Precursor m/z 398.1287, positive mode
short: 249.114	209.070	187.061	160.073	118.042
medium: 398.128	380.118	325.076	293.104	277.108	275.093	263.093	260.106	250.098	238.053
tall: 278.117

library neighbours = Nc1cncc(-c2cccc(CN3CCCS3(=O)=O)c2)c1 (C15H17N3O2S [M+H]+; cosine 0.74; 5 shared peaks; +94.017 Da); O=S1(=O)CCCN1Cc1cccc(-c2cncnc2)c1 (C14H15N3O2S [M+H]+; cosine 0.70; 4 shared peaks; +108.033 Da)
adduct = [M+H]+
formula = C19H19N5O3S
fragments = 277.108 C16H13N4O+, 275.093 C16H11N4O+, 238.053 C11H12NO3S+
smiles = Cc1ccc(S(=O)(=O)NC2CC2)cc1C(=O)Nc1ccn(-c2ccncc2)n1
instrument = Bruker timsTOF Pro 2
collision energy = 40 eV
ccs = 193.3
